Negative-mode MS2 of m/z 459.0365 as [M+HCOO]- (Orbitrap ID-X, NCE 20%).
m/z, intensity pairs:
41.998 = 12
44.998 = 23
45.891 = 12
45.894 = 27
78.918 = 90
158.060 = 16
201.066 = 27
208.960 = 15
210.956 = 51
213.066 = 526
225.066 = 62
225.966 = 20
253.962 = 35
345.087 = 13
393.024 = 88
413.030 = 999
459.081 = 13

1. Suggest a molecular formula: C20H16BrFN2O2
2. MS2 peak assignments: 413.030 C20H15BrFN2O2-, 213.066 C12H9N2O2-, 78.918 Br-
3. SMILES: Cn1cc(C(=O)NC2CC2c2ccc(Br)c(F)c2)c2ccccc2c1=O
